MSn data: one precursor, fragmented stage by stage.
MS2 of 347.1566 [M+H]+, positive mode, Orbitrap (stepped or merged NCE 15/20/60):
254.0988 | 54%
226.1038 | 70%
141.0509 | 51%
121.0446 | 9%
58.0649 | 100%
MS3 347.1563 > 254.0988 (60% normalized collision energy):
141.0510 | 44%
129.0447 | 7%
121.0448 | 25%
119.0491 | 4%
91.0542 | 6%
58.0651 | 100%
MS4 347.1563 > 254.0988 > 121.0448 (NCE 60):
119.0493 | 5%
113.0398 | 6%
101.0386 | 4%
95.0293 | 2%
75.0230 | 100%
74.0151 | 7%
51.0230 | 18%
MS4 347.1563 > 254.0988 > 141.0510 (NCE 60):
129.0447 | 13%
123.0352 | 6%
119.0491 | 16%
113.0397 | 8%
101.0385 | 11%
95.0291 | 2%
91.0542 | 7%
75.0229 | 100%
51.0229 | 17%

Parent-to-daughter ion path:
C19H21F2N2O2+ -(C6H7N)-> C13H14F2NO2+ -(C5H8FNO2)-> C8H6F+
C19H21F2N2O2+ -(C6H7N)-> C13H14F2NO2+ -(C5H7NO2)-> C8H7F2+
Based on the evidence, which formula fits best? C19H20F2N2O2. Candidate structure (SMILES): CC(C(=O)NC(C)(C)C(=O)Nc1ccccc1)c1c(F)cccc1F.
